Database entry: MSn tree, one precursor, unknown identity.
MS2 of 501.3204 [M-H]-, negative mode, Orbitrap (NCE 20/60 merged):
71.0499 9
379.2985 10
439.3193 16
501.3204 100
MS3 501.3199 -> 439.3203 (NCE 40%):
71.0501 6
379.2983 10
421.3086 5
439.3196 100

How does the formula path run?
C30H45O6- -(CH2O3)-> C29H43O3-
1. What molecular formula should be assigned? C30H46O6
2. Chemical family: Lipids and lipid-like molecules > Prenol lipids > Triterpenoids
3. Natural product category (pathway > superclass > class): Terpenoids > Triterpenoids > Ursane and Taraxastane triterpenoids
4. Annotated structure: CC1CCC2(C(=O)O)CCC3(C)C(=CCC4C5(C)CCC(O)C(C)(C(=O)O)C5CCC43C)C2C1(C)O
5. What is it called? Ilexgenin A
6. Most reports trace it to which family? Aquifoliaceae
